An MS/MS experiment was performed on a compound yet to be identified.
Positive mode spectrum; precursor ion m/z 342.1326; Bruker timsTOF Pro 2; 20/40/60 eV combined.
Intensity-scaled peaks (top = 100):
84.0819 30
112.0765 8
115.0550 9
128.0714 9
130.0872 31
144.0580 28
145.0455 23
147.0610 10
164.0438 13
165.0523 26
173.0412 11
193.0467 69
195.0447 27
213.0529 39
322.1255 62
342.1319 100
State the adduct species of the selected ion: [M+H]+
Formula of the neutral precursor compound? C17H18F3NO3
Putative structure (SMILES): C1CN(C(=O)C2CC2c2ccccc2C(F)(F)F)CC1(C)C(=O)O
State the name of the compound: 3-methyl-1-{2-[2-(trifluoromethyl)phenyl]cyclopropanecarbonyl}pyrrolidine-3-carboxylic acid
